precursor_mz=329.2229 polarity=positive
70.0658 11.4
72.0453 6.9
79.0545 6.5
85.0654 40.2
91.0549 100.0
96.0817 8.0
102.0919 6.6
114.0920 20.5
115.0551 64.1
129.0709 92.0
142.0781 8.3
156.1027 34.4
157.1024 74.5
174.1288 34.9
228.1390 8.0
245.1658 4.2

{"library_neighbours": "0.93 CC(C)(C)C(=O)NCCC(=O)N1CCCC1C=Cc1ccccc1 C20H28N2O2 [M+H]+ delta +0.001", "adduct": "[M+H]+", "candidate_formulas": "C12H30ClFN6O (+0.8 ppm), C20H28N2O2 (+1.7 ppm), C17H29FN2O3 (-1.8 ppm), C14H30F2N2O4 (-5.3 ppm), C13H25FN8O (+6.4 ppm); 19 CHNOPSFCl formulas within 10 ppm", "formula": "C20H28N2O2", "precursor_ion": "C20H29N2O2+", "fragments": "174.1288 C12H16N+, 157.1024 C12H13+, 156.1027 C8H14NO2+, 129.0709 C10H9+, 115.0551 C9H7+, 114.0920 C6H12NO+, 91.0549 C7H7+, 85.0654 C5H9O+", "groups": "amide; benzene ring; pyrrolidine", "smiles": "CC(C)CC(=O)NCCC(=O)N1CCCC1C=Cc1ccccc1", "name": "3-methyl-N-{3-oxo-3-[2-(2-phenylethenyl)pyrrolidin-1-yl]propyl}butanamide", "instrument": "Bruker timsTOF Pro 2", "collision_energy": "40 eV", "ccs": "189.6"}
